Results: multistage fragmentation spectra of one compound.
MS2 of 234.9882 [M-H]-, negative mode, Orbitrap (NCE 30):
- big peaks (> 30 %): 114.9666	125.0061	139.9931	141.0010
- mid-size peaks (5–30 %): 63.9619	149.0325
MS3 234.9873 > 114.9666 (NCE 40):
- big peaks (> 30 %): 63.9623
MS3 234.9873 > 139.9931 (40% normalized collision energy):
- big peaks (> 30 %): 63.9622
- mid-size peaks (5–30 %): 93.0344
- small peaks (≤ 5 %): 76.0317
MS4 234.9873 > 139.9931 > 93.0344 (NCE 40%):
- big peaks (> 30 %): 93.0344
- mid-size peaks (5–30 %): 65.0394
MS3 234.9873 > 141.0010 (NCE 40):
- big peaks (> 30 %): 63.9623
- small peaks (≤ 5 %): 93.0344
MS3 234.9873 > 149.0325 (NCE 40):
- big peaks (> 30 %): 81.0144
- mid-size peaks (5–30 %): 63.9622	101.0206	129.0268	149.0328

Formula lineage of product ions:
C8H5F2O4S- -(C7H4O2)-> CHF2O2S-
{"formula": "C8H6F2O4S", "smiles": "O=C(O)c1ccc(S(=O)(=O)C(F)F)cc1"}
